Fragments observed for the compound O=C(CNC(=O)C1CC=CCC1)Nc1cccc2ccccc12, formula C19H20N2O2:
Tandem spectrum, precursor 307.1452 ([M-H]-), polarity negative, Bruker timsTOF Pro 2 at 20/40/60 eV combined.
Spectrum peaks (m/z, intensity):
strong (>30%): 142.066 [C10H8N-] 199.088 [C12H11N2O-] 307.145 [C19H19N2O2-]
medium (5-30%): 164.072 [C9H10NO2-]
weak (<5%): 110.025 [C5H4NO2-]
